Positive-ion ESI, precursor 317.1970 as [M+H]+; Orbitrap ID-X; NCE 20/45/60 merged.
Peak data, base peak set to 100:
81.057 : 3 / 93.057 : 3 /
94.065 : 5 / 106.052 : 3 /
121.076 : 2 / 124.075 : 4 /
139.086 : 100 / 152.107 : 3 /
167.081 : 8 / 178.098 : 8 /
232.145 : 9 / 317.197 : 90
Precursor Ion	C17H25N4O2+
Formula	C17H24N4O2
Groups	amide, lactam, aniline nitrogen, pyridine, piperidine
Smiles	CN(C)c1ccnc(C(=O)N2CCC(N3CCCC3=O)CC2)c1
